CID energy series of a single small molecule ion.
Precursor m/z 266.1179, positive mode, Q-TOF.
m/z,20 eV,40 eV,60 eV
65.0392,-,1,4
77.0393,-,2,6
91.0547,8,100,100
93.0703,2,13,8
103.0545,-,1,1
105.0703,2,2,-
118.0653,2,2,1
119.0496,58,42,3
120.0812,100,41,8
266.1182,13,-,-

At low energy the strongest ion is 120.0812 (C8H10N+), but at high energy 91.0547 (C7H7+) outgrows it.
- Precursor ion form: [M+H-H2O]+
- Major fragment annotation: 120.0812 C8H10N+, 119.0496 C8H7O+, 93.0703 C7H9+, 91.0547 C7H7+
- Molecular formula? C17H17NO3
- Inferred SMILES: O=C(NCc1ccccc1CO)C1COc2ccccc21
